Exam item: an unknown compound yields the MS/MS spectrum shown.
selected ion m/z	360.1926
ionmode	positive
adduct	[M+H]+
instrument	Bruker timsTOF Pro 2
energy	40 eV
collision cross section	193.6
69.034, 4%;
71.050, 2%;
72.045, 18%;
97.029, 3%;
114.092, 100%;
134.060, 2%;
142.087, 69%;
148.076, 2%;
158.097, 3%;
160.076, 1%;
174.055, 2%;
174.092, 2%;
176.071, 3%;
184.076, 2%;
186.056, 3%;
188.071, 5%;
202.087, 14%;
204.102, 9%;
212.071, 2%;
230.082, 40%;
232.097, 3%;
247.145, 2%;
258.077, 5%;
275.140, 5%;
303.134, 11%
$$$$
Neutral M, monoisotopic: 359.1845. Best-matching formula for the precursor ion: C19H26N3O4+. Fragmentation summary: 303.134 C16H19N2O4+, 230.082 C13H12NO3+, 204.102 C12H14NO2+, 202.087 C12H12NO2+, 188.071 C11H10NO2+, 142.087 C7H12NO2+, 114.092 C6H12NO+, 72.045 C3H6NO+. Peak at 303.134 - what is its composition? C16H19N2O4+. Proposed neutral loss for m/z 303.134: C3H7N. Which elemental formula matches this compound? C19H25N3O4. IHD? 9. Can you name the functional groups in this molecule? amide; benzene ring. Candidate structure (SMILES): Cc1ccc(C(=O)NC2CC2)cc1NC(=O)C1CCC(C(=O)N(C)C)O1.
